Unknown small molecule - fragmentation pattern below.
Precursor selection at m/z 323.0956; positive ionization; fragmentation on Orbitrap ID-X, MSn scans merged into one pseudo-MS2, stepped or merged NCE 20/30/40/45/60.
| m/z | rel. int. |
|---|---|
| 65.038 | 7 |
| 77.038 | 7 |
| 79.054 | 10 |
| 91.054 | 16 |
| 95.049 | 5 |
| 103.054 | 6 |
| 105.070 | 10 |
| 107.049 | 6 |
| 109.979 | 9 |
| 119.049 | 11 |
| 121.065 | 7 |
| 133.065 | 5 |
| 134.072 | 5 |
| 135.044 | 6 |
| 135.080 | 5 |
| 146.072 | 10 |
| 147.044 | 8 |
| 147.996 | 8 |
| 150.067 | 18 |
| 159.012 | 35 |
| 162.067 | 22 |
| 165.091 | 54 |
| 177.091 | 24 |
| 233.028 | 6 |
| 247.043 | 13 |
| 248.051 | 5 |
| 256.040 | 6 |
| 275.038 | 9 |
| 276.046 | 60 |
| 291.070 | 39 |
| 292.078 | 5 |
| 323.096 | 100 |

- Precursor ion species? [M+H]+
- Exact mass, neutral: 322.0884
- Precursor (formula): C16H17ClFN2O2+
- Fragmentation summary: 291.070 C15H13ClFN2O+; 276.046 C14H10ClFN2O+; 165.091 C10H13O2+
- Any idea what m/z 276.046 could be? C14H10ClFN2O+
- Losses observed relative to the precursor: CH4O (methanol) to 291.070
- Anything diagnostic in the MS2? 91.054 = benzyl/tropylium
- Elemental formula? C16H16ClFN2O2
- Rings/DBs: 9
- Functional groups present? methoxy; benzene ring; pyridine; aryl fluoride; aryl chloride
- SMILES: COc1cc2c(cc1OC)CN(c1ncc(Cl)cc1F)CC2
